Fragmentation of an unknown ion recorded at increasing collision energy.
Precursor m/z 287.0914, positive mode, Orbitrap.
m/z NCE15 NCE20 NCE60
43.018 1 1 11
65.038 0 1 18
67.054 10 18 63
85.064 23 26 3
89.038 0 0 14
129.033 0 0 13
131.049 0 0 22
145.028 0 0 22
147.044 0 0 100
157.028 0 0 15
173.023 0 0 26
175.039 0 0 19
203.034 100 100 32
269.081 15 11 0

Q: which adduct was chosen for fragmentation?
[M+H]+
Fragmentation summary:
269.081 C16H13O4+, 203.034 C11H7O4+, 175.039 C10H7O3+, 173.023 C10H5O3+, 157.028 C10H5O2+, 85.064 C5H9O+, 67.054 C5H7+, 65.038 C5H5+
Anyone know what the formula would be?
C16H14O5
Report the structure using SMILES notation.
CC1(C)OC1COc1c2occc2cc2ccc(=O)oc12
Substance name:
Heraclenin
What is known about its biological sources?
Prangos uloptera, Ammi majus and others
